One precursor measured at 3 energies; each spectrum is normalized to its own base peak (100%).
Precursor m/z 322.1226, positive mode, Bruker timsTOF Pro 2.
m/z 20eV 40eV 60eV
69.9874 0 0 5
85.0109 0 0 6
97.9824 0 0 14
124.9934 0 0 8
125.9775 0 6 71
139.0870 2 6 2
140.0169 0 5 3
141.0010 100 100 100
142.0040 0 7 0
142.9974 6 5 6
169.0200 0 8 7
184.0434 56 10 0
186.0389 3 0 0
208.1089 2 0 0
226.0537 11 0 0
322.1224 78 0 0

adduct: [M+H]+
fragments: 226.0537 C10H12NO3S+, 184.0434 C8H10NO2S+, 141.0010 C6H5O2S+
formula: C15H19N3O3S
smiles: COc1ccsc1C(=O)N1CCOCC1c1c(C)n[nH]c1C
